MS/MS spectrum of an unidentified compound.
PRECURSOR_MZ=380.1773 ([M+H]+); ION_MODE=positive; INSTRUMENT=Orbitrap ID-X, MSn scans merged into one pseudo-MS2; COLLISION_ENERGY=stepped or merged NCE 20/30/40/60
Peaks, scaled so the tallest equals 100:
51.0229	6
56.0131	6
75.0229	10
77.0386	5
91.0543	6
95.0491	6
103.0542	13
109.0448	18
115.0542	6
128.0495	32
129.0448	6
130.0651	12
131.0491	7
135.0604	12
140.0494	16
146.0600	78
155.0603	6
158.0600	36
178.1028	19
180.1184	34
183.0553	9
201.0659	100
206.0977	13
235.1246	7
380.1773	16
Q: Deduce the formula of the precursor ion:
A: C22H23FN3O2+
Q: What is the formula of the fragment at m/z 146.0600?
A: C9H8NO+
Q: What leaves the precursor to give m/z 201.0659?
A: C11H14FN
Q: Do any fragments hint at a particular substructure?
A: 109.0448 = fluorobenzyl
Q: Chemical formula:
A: C22H22FN3O2
Q: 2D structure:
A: O=C(NCc1c[nH]c(=O)c2ccccc12)N1CCCCC1c1ccc(F)cc1
